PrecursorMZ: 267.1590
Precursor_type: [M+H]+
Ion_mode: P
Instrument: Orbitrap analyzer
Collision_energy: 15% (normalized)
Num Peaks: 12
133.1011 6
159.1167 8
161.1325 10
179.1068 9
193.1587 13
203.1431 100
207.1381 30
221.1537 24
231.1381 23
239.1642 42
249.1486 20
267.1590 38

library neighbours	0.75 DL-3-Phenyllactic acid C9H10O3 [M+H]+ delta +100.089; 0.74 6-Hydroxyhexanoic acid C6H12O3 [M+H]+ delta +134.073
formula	C15H22O4
class	Organoheterocyclic compounds / Dioxolopyrans
smiles	CC1CCC2C(C)C(=O)OC3OC4(C)CCC1C32O4
name	Deoxyartemisinin
main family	Asteraceae
